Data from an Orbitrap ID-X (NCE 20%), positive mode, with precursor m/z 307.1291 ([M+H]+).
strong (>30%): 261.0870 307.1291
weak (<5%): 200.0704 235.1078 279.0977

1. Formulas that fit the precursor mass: C15H24ClFOS (-0.7 ppm), C15H18N2O5 (+0.8 ppm), C8H21ClF2N6S (+4.3 ppm); 21 CHNOPSFCl formulas within 5 ppm
2. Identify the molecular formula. C15H18N2O5
3. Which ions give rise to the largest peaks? 261.0870 C13H13N2O4+, 235.1078 C12H15N2O3+
4. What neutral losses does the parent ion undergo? C2H6O (ethanol) to 261.0870
5. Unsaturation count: 8
6. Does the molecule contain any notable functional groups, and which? lactam; carbamate; benzene ring
7. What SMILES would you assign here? c1cc2c(cc1N1CC(CNC(=O)OCC)CC1=O)OCO2
